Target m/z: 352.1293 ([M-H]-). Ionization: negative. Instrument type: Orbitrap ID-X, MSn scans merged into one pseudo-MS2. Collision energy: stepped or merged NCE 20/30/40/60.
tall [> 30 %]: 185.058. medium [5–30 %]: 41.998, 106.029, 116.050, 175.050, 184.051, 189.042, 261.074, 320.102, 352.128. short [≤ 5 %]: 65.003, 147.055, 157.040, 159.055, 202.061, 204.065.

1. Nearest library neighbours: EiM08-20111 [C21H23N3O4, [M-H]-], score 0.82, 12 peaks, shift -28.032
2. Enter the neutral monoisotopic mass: 353.1376
3. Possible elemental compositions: C13H28N3O2PS2 (+1.5 ppm), C12H16FN9O3 (+1.6 ppm), C11H20F5N3O4 (-2.3 ppm), C19H19N3O4 (-2.8 ppm), C12H24N3O7P (+3.9 ppm); 32 CHNOPSFCl formulas within 5 ppm
4. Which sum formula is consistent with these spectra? C19H19N3O4
5. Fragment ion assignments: 320.102 C18H14N3O3-; 184.051 C10H6N3O-; 175.050 C9H7N2O2-; 116.050 C8H6N-; 41.998 CNO-
6. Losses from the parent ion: CH4O (methanol) to 320.102
7. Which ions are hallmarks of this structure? 41.998 = cyanate
8. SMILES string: COC(=O)C(Cc1ccccc1)NC(=O)c1cc(C)nc2onc(C)c12
